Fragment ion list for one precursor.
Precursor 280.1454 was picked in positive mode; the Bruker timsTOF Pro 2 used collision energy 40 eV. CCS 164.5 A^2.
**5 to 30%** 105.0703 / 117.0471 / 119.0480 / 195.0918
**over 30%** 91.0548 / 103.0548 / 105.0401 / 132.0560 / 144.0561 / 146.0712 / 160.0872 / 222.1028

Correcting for [M+H]+, the parent compound comes out at 280.1454 - 1.0073 = 279.1381 Da.
Mass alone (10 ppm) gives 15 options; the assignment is C17H17N3O, error +3.4 ppm, RDBE 11.
Breaking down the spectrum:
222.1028 C14H12N3+, loss of C3H6O
160.0872 C9H10N3+, loss of C8H8O
144.0561 C8H6N3+, loss of C9H12O
132.0560 C7H6N3+, loss of C10H12O
103.0548 C8H7+, loss of C9H11N3O
Each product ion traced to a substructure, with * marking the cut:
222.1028 *C(CN(*)c1ccc(C#N)nc1)c1ccccc1
144.0561 *C(C)N(*)c1ccc(C#N)nc1
132.0560 *CN(*)c1ccc(C#N)nc1
103.0548 *CC(*)c1ccccc1
Result: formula C17H17N3O, SMILES c1ccccc1C1CN(c2ccc(C#N)nc2)C(C)CO1
